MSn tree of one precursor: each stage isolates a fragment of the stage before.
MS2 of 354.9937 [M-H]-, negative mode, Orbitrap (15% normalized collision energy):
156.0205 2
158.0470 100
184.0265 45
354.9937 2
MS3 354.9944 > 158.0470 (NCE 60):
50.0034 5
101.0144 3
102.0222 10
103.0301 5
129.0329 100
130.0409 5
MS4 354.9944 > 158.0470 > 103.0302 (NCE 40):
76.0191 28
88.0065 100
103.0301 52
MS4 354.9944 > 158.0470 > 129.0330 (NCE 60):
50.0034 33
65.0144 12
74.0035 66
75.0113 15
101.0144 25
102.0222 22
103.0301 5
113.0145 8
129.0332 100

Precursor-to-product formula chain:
C14H8BrN6O- -(C7H4BrNO)-> C7H4N5- -(CHN3)-> C6H3N2-
C14H8BrN6O- -(C7H4BrNO)-> C7H4N5- -(HN2)-> C7H3N3-
1. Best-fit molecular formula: C14H9BrN6O
2. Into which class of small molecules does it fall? Benzenoids > Benzene and substituted derivatives > N-phenylureas
3. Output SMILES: N#Cc1ccc(NC(=O)Nc2ccccc2Br)c2n[nH]nc12
